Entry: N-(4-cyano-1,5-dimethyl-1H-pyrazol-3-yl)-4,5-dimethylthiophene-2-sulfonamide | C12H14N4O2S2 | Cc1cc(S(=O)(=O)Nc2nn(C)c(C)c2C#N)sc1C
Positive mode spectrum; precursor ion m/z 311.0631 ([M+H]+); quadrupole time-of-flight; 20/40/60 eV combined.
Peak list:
<peaks>
135.067 1000
111.027 690
97.011 636
311.064 590
247.102 517
112.034 441
149.083 325
245.086 294
</peaks>
